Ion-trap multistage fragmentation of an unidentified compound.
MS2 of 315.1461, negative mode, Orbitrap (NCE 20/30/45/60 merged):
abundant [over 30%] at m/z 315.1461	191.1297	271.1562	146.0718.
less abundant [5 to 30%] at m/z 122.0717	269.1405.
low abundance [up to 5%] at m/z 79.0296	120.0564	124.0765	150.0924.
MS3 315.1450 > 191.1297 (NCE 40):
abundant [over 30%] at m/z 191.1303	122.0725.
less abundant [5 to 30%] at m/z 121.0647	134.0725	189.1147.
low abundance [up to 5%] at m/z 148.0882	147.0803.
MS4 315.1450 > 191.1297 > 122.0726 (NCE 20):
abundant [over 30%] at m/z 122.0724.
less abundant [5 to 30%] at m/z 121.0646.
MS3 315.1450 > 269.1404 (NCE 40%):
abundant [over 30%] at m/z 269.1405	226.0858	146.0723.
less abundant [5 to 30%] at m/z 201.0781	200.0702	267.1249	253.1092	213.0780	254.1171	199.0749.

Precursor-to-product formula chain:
C16H19N4O3- -(C6H4O3)-> C10H15N4-
C16H19N4O3- -(CH2O2)-> C15H17N4O-
Ion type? [M-H]-
Neutral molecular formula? C16H20N4O3
Candidate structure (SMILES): Cc1nn(C)c2ncc(C(=O)N3CCCC(CC(=O)O)C3)cc12
